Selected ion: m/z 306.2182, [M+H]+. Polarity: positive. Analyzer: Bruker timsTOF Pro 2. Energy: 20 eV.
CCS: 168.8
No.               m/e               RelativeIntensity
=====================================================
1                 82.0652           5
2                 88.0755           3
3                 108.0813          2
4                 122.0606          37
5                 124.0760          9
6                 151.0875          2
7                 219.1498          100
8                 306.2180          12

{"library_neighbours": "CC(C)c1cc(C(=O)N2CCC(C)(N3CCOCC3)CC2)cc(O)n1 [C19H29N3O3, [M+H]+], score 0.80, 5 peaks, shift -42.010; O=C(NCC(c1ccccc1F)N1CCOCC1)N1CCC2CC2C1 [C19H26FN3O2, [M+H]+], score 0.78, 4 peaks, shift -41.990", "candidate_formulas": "C10H27N9S (-0.3 ppm), C14H28FN3O3 (-1.8 ppm), C17H27N3O2 (+2.0 ppm), C10H24FN9O (+7.0 ppm); 10 CHNOPSFCl formulas within 10 ppm", "formula": "C17H27N3O2", "fragments": "219.1498 C13H19N2O+; 124.0760 C7H10NO+; 122.0606 C7H8NO+", "smiles": "Cn1c(C)ccc1C(=O)N1CCC(C)(N2CCOCC2)CC1"}
